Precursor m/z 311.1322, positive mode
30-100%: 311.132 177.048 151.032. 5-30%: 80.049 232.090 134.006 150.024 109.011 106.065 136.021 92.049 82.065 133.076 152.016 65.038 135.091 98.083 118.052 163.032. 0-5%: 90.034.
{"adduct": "[M+H]+", "neutral_mass": "310.1252", "formula": "C17H18N4S", "fragments": "232.090 C12H14N3S+; 177.048 C9H9N2S+; 151.032 C7H7N2S+; 150.024 C7H6N2S+; 136.021 C7H6NS+; 134.006 C7H4NS+; 106.065 C7H8N+; 80.049 C5H6N+", "smiles": "c1cnccc1CN1CCN(c2nsc3ccccc23)CC1", "instrument": "Orbitrap ID-X, MSn scans merged into one pseudo-MS2", "collision_energy": "NCE 20/40/45/60 merged"}
